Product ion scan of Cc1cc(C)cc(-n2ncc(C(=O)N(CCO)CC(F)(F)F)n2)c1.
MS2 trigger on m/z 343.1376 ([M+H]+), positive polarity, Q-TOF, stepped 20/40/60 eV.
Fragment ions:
abundant [over 30%] | 200.0825	126.0534 [C4H7F3N+]
less abundant [5 to 30%] | 325.1274 [C15H16F3N4O+]	145.0771	144.0814	117.0707	115.0551	106.0471 [C4H6F2N+]	105.0707	91.0549	77.0391 [C6H5+]
low abundance [up to 5%] | 343.1382 [C15H18F3N4O2+]
Ion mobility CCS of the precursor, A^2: 177.6
